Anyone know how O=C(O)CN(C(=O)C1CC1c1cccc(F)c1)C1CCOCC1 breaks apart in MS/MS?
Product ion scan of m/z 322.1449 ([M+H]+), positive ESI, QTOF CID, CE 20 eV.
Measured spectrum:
- intense [above 30% of base peak]: 160.0974, 163.0560
- moderate [5-30%]: 114.0922, 135.0612, 145.0454
- faint [below 5%]: 238.0881, 322.1454
